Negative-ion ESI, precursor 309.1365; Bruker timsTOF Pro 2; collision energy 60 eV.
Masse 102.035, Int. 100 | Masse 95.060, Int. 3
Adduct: [M-H]-
Neutral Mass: 310.1430
Candidate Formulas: C9H20ClFN8O (+1.7 ppm), C17H18N4O2 (+2.6 ppm), C12H19ClN8 (+5.3 ppm); 32 CHNOPSFCl formulas within 10 ppm
Formula: C17H18N4O2
Fragments: 102.035 C7H4N-, 95.060 C5H7N2-
Smiles: CCn1cc(C2OCCC2NC(=O)c2cccc(C#N)c2)cn1
